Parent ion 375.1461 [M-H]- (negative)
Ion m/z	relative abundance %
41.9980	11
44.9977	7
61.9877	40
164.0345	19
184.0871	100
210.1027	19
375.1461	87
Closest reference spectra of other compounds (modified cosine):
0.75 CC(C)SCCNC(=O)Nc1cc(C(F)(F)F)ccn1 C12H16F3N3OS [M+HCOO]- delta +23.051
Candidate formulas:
C13H21F5N4O3 (0.0 ppm), C21H20N4O3 (-0.4 ppm), C12H22FN8O3P (-0.7 ppm), C9H20F4N10S (+1.2 ppm), C15H26Cl2N6O (-3.0 ppm); 52 CHNOPSFCl formulas within 5 ppm
Suggest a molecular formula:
C21H20N4O3
Deduce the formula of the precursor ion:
C21H19N4O3-
What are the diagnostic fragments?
41.9980 = cyanate
Structure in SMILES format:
O=C(c1ccc2c(c1)OCO2)N1CCN(c2cc(-c3ccccc3)[nH]n2)CC1
MS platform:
Orbitrap ID-X
Energy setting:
NCE 20/45/60 merged
